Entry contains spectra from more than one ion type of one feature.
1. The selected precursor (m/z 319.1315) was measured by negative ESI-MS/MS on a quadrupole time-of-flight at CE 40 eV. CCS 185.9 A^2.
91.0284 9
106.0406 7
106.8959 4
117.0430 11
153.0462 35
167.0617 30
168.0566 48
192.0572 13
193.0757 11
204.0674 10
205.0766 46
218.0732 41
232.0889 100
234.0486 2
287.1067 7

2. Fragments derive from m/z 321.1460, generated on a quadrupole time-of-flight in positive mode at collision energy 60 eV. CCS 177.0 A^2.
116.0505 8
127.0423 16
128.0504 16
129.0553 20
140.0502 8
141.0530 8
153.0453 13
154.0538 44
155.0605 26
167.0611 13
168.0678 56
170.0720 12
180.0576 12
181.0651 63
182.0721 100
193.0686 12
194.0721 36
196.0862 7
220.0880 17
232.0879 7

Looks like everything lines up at 320.1388 from 319.1315 as [M-H]-, 320.1387 from 321.1460 as [M+H]+ neutral.
1. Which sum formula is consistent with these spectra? C17H16N6O
2. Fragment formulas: from the [M+H]+ precursor, 194.0721 C12H8N3+; 182.0721 C11H8N3+; 168.0678 C11H8N2+; 155.0605 C10H7N2+; 154.0538 C10H6N2+
3. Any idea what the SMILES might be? COC1CN(c2c(C#N)cnc3ccccc23)CC1c1c[nH]nn1
4. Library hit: 4-[(3S,4S)-3-methoxy-4-(1H-1,2,3-triazol-4-yl)pyrrolidin-1-yl]quinoline-3-carbonitrile
